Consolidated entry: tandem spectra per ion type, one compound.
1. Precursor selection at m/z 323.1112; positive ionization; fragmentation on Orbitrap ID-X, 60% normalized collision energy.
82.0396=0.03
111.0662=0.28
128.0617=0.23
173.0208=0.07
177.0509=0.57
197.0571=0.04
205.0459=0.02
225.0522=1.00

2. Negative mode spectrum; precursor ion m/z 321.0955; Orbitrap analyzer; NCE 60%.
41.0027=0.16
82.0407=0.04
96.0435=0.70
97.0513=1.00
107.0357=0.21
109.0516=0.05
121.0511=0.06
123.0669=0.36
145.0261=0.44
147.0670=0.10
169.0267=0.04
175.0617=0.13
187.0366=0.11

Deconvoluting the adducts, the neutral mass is 322.1039 from 323.1112 as [M+H]+, 322.1028 from 321.0955 as [M-H]-.
Formula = C15H13F3N4O
Fragments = from the [M+H]+ precursor, 225.0522 C12H8F3O+; 197.0571 C11H8F3+; 177.0509 C11H7F2+; 111.0662 C4H7N4+; 82.0396 C3H4N3+
Smiles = Cc1nc(NCc2ccc(-c3cccc(C(F)(F)F)c3)o2)n[nH]1
